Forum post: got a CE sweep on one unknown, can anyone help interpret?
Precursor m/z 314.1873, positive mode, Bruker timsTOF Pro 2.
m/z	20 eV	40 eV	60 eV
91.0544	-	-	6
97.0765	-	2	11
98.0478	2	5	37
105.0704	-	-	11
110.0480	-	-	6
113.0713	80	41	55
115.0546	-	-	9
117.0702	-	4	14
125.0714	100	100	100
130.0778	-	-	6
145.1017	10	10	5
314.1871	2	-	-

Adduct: [M+H]+
Fragments: 145.1017 C11H13+; 125.0714 C6H9N2O+; 117.0702 C9H9+; 113.0713 C5H9N2O+; 105.0704 C8H9+; 98.0478 C4H6N2O+; 97.0765 C5H9N2+
Formula: C18H23N3O2
Smiles: COc1nn(C)cc1CNC(=O)C1(c2cccc(C)c2)CCC1
